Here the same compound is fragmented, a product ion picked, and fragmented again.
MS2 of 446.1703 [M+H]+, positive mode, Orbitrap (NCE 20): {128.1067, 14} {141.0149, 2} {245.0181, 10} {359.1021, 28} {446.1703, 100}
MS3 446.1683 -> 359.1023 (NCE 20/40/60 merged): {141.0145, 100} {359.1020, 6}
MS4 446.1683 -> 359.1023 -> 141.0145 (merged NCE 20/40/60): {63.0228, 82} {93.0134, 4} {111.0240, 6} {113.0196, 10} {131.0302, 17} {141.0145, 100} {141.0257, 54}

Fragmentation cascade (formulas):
C23H26F2N3O2S+ -(C4H9NO)-> C19H17F2N2OS+ -(C12H14N2S)-> C7H3F2O+
formula	C23H25F2N3O2S
smiles	C1COCCN1CCCN(C(=O)c1ccc(F)cc1F)c1nc2c(C)ccc(C)c2s1
